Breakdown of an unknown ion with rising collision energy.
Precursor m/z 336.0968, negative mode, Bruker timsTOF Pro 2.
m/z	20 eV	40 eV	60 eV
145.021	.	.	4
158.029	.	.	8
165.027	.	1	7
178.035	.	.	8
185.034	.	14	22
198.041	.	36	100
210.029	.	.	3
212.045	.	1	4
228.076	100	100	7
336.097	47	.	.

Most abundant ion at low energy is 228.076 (C10H9F3N3-); at high energy it is 198.041 (C9H5F3N2-).
Q: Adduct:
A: [M-H]-
Q: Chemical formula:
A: C16H14F3N3O2
Q: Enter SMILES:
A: CN(Cc1nc2cc(C(F)(F)F)ccc2[nH]1)C(=O)Cc1ccoc1
